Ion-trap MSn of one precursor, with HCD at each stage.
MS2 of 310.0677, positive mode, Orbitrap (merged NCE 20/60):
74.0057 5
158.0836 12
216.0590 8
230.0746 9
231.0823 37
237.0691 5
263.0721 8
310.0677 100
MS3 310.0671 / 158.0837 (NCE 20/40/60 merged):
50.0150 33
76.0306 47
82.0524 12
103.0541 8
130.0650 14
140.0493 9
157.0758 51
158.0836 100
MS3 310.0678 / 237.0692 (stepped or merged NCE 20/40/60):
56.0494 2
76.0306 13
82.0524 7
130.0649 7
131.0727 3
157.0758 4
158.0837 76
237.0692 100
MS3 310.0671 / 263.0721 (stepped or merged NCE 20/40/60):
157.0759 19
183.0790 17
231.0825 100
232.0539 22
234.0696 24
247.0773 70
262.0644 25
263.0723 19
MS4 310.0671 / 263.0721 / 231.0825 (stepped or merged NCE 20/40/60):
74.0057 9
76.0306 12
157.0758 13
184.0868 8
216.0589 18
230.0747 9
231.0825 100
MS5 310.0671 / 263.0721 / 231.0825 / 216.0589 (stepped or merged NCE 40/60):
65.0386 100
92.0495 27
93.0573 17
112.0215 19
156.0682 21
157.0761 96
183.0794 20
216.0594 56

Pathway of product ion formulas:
C13H16N3O2S2+, minus CH3S gives C12H13N3O2S+, minus O2 gives C12H13N3S+, minus CH3 gives C11H10N3S+
ADDUCT	[M+H]+
FORMULA	C13H15N3O2S2
SMILES	CSc1ncc(C)c(Nc2ccc(S(C)(=O)=O)cc2)n1
NAME	N-(4-methanesulfonylphenyl)-5-methyl-2-(methylsulfanyl)pyrimidin-4-amine
